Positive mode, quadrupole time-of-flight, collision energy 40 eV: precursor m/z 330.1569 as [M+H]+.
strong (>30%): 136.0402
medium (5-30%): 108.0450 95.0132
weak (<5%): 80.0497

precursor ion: C16H20N5O3+
formula: C16H19N5O3
smiles: COc1ccnc(N2CCN(C(=O)c3ccc(=O)n(C)c3)CC2)n1
